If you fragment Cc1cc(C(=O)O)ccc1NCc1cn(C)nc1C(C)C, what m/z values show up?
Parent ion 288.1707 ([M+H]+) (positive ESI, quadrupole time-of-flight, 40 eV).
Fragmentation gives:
83.0605 22 C4H7N2+
95.0606 53 C5H7N2+
97.0762 18 C5H9N2+
109.0764 23 C6H9N2+
110.0843 95 C6H10N2+
123.0923 71 C7H11N2+
137.1078 66 C8H13N2+
164.0713 100 C9H10NO2+
